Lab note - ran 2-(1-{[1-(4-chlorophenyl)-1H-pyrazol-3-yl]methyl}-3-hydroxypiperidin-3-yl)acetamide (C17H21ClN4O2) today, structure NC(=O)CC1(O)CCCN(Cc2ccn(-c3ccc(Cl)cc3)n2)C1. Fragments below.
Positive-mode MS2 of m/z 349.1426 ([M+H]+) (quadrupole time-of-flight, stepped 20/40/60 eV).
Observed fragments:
Peak m/z: 96.0807, 110.9998, 128.0496, 129.0575, 138.0109, 150.0108, 151.0184, 155.0606, 156.0684, 164.0266, 191.0376, 286.1104, 314.1058, 331.1329, 349.1433
RelativeIntensity: 2, 7, 5, 12, 3, 7, 10, 10, 19, 6, 100, 4, 4, 15, 50
annotation: C6H10N+, C6H4Cl+, C9H6N+, -, -, -, -, C10H7N2+, C10H8N2+, -, C10H8ClN2+, C16H17ClN3+, C17H17ClN3O+, C17H20ClN4O+, C17H22ClN4O2+
CCS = 184.6
